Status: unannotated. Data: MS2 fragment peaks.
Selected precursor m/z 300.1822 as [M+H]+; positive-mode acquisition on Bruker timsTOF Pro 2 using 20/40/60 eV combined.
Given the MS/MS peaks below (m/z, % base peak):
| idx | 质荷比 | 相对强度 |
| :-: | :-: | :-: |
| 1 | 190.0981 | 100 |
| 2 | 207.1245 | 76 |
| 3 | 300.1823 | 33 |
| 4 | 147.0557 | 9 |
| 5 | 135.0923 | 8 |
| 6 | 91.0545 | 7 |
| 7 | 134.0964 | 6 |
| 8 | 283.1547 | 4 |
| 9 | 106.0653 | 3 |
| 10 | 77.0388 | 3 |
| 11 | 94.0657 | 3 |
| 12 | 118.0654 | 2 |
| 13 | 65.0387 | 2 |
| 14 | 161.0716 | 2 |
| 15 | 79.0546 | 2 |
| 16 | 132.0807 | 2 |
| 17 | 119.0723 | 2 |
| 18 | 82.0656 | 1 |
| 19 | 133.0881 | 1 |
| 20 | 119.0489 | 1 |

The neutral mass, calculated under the [M+H]+ assumption, is 300.1822 - 1.0073 = 299.1749 Da.
Within 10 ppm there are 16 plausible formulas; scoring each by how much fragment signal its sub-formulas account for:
C8H23ClFN9 +0.1 ppm, 84%
C16H21N5O +1.0 ppm, 99%
C16H29NS2 +2.6 ppm, 45%
C13H22FN5O2 -2.8 ppm, 50%
C9H26N5O4P +9.0 ppm, 77%
best_formula=C16H21N5O ppm_error=+1.0 rdbe=9
Peak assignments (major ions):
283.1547 C16H19N4O+, loss of ammonia (H3N)
207.1245 C10H15N4O+, loss of C6H7N
190.0981 C10H12N3O+, loss of C6H10N2
147.0557 C8H7N2O+, loss of C8H15N3
135.0923 C8H11N2+, loss of C8H11N3O
134.0964 C9H12N+, loss of C7H10N4O
91.0545 C7H7+, loss of C9H15N5O
Taken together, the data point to 3-{1-[2-(pyridin-2-yl)ethyl]piperidin-3-yl}-1H-pyrazole-5-carboxamide (C16H21N5O; NC(=O)c1cc(C2CCCN(CCc3ccccn3)C2)n[nH]1).
